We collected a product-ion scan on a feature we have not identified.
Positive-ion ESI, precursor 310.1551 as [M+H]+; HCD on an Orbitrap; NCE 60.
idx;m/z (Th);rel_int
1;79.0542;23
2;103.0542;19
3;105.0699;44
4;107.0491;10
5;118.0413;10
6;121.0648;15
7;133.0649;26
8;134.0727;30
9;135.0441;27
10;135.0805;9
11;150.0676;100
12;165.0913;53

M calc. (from [M+H]+): 310.1551 - 1.0073 = 309.1478 Da
The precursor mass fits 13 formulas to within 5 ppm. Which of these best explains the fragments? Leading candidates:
C9H21FN7O2P 0.0 ppm, 80%
C18H19N3O2 +0.3 ppm, 100%
C8H17F2N9O2 +1.6 ppm, 73%
C15H20FN3O3 -3.4 ppm, 100%
Coverage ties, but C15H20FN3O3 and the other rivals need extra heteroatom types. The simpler C18H19N3O2 is right (+0.3 ppm; RDBE 11).
Main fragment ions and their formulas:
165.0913 C10H13O2+, loss of C8H7N3
150.0676 C9H10O2+, loss of C9H10N3
135.0441 C8H7O2+, loss of C10H13N3
134.0727 C9H10O+, loss of C9H10N3O
105.0699 C8H9+, loss of C10H11N3O2
Record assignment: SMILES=COc1ccc(CCNc2cnc3ccccc3n2)cc1OC; formula=C18H19N3O2
